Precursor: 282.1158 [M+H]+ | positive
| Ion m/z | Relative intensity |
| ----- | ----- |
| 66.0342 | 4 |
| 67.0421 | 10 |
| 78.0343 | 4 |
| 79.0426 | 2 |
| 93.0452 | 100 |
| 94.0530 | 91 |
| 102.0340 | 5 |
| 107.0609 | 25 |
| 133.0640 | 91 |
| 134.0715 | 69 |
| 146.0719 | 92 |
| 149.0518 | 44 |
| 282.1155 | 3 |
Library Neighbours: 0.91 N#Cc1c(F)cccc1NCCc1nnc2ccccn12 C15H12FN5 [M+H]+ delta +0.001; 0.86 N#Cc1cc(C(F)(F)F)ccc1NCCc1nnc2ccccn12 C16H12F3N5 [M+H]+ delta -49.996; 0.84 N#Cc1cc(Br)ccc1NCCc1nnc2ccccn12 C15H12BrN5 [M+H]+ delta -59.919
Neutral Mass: 281.1077
Formula: C15H12FN5
Smiles: N#Cc1ccc(NCCc2nnc3ccccn23)c(F)c1
Instrument: Bruker timsTOF Pro 2
Collision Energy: 40 eV
Ccs: 162.1
